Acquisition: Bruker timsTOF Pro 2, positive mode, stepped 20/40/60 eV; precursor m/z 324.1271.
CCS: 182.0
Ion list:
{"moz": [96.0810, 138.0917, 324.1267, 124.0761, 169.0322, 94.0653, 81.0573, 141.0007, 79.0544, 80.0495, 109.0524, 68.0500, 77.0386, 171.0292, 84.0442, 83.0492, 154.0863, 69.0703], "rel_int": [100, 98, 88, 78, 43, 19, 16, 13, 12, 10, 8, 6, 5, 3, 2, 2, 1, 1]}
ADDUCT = [M+H]+
FORMULA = C16H21NO4S
SMILES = CCOc1ccc(S(=O)(=O)Cc2ncc(C(C)(C)C)o2)cc1
